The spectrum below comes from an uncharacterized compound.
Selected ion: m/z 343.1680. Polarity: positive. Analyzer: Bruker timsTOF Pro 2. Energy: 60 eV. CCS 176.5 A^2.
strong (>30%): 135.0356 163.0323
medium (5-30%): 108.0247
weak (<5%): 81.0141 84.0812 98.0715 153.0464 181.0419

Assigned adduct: [M+H]+. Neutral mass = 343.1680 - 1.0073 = 342.1607 Da.
Elemental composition C17H19FN6O (+0.8 ppm, RDBE 11), picked from 56 formulas within 10 ppm.
Given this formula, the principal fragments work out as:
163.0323 C8H4FN2O+, loss of C9H16N4
135.0356 C7H4FN2+, loss of C10H16N4O
84.0812 C5H10N+, loss of C12H10FN5O; tetrahydropyridinium (piperidine type)
Fragment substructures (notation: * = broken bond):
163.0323 *C(=O)c1cc(F)cc2[nH]cnc12
135.0356 *c1cc(F)cc2[nH]cnc12
84.0812 *C1CCCN(*)C1
Candidate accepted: Cc1nc(C)n(C2CCCN(C(=O)c3cc(F)cc4[nH]cnc34)C2)n1, C17H19FN6O.
